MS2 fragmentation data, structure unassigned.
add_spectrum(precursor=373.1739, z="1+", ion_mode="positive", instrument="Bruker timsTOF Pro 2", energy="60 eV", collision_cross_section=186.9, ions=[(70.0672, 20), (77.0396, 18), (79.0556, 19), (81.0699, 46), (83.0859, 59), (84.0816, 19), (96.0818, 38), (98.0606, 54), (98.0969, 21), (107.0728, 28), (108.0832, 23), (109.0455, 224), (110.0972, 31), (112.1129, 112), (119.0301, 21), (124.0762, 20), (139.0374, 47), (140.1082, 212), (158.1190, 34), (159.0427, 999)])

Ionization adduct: [M+H]+. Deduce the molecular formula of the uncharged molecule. C18H23F3N2O3. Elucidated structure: CC1CC(C(=O)N(CC(=O)O)Cc2ccc(C(F)(F)F)cc2)CCN1C. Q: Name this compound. 2-{1-[(2S,4S)-1,2-dimethylpiperidin-4-yl]-N-{[4-(trifluoromethyl)phenyl]methyl}formamido}acetic acid.
